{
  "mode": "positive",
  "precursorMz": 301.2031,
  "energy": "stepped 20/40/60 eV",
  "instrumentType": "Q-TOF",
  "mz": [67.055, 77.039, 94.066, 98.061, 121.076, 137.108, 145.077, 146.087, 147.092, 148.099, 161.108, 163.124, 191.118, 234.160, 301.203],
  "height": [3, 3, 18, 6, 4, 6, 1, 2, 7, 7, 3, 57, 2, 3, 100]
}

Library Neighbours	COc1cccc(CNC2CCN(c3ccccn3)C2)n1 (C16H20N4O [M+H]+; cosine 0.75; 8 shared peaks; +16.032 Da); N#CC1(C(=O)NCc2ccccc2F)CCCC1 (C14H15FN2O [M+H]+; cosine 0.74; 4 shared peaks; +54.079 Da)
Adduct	[M+H]+
Formula	C17H24N4O
Groups	amide; imidazole
Smiles	CC(C)c1nc2c([nH]1)CC(C(=O)NCCn1cccc1)CC2
